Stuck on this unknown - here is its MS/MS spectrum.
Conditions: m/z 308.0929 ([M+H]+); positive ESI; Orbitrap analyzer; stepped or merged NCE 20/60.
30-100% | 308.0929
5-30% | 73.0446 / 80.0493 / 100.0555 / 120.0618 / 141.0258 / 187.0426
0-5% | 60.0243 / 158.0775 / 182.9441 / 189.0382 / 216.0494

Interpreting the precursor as [M+H]+ gives M = 308.0929 - 1.0073, i.e. 307.0856 Da.
24 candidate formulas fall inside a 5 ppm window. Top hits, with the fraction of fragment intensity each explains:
C11H10F5N5 0.0 ppm, 82%
C13H16F3NO2S +0.8 ppm, 82%
C8H14FN7O3S -2.2 ppm, 74%
C16H15F2NOS +4.5 ppm, 77%
Fragment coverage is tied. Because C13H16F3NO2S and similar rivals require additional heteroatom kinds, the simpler C11H10F5N5 is chosen (0.0 ppm; RDBE 7).
With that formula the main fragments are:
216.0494 C7H5F3N5+, loss of C4H6F2
120.0618 C5H8F2N+, loss of C6H3F3N4
100.0555 C5H7FN+, loss of C6H4F4N4
80.0493 C5H6N+, loss of C6H5F5N4
73.0446 C4H6F+, loss of C7H5F4N5
Here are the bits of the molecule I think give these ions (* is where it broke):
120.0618 *N1CCC(F)(F)CC1
This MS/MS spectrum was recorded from FC1(F)CCN(c2ccc3nnc(C(F)(F)F)n3n2)CC1, which has the formula C11H10F5N5.
